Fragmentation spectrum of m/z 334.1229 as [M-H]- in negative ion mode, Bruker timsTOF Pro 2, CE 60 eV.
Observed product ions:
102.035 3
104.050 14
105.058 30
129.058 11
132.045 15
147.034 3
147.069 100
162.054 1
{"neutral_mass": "335.1304", "precursor_ion": "C16H20N3O3S-", "formula": "C16H21N3O3S", "rdbe": "8", "groups": "amide, nitrile, sulfonamide, benzene ring", "smiles": "C(#N)C(C)(C1CC1)N(C)S(=O)(=O)c1ccc(C)c(NC(C)=O)c1", "name": "N-{5-[(1-cyano-1-cyclopropylethyl)(methyl)sulfamoyl]-2-methylphenyl}acetamide"}
